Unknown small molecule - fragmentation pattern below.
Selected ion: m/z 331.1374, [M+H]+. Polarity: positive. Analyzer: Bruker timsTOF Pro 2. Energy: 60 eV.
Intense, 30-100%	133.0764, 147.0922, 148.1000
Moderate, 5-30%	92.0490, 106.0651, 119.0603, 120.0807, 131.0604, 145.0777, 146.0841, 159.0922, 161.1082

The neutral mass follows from [M+H]+ as 331.1374 - 1.0073 = 330.1301 Da.
Accurate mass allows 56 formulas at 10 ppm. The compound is C14H17F3N4O2 (-0.7 ppm, 7 rings plus double bonds).
MS2 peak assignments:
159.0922 C10H11N2+, loss of C4H7F3N2O2
148.1000 C9H12N2+, loss of C5H6F3N2O2
146.0841 C9H10N2+, loss of C5H8F3N2O2
133.0764 C8H9N2+, loss of C6H9F3N2O2
131.0604 C8H7N2+, loss of C6H11F3N2O2
120.0807 C8H10N+, loss of C6H8F3N3O2
92.0490 C6H6N+, loss of C8H12F3N3O2
Compound: CN1CCN(CC(=O)NC(=O)NCC(F)(F)F)c2ccccc21; Formula: C14H17F3N4O2
